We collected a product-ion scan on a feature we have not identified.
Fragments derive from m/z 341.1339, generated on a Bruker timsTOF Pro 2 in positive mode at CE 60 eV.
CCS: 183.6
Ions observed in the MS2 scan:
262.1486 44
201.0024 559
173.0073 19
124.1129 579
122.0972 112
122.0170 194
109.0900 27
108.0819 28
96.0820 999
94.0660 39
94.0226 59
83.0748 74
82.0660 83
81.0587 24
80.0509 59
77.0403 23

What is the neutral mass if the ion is [M+H]+? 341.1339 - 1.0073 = 340.1266 Da.
formula_candidates=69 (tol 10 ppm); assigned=C16H21FN2O3S; error=+2.7 ppm; rdbe=7
Major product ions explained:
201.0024 C8H6FO3S+, loss of C8H16N2
124.1129 C8H14N+, loss of C8H8FNO3S
122.0170 C7H3FO+, loss of C9H19N2O2S
96.0820 C6H10N+, loss of C10H12FNO3S
82.0660 C5H8N+, loss of C11H14FNO3S
Best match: 2-fluoro-5-methanesulfonyl-N-(octahydroindolizin-1-yl)benzamide (C16H21FN2O3S), SMILES CS(=O)(=O)c1ccc(F)c(C(=O)NC2CCN3CCCCC23)c1
